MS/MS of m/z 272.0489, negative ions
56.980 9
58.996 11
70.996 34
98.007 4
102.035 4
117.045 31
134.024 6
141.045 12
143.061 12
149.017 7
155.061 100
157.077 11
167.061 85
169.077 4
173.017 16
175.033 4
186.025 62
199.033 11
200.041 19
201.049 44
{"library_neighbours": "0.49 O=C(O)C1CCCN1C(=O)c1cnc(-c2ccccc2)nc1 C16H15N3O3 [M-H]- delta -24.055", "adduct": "[M-H]-", "candidate_formulas": "C11H13FNO4P (-1.6 ppm), C13H11N3O2S (-3.7 ppm), C7H10F3N3O5 (-4.0 ppm); 15 CHNOPSFCl formulas within 5 ppm", "formula": "C13H11N3O2S", "groups": "carboxylic acid, benzene ring, imidazole, thiazole", "smiles": "c1ccc2c(c1)nc(-c1scnc1C)n2CC(=O)O", "instrument": "Orbitrap ID-X", "collision_energy": "60% (normalized)"}
